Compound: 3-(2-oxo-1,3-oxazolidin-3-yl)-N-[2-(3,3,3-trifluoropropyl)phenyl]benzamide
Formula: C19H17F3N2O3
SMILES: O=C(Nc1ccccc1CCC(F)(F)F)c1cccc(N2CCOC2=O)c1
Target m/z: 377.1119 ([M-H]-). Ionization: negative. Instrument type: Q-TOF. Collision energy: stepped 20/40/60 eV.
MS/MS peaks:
Tall: 357.105 [C19H15F2N2O3-] / 377.111 [C19H16F3N2O3-]. Medium: 148.056 [C9H7FN-] / 243.092 / 245.108 [C17H13N2-] / 271.088 / 273.103 [C18H13N2O-] / 317.092 [C19H13N2O3-] / 337.099 [C19H14FN2O3-]. Short: 116.050 [C8H6N-] / 146.041 [C9H5FN-] / 331.107 [C18H14F3N2O-].
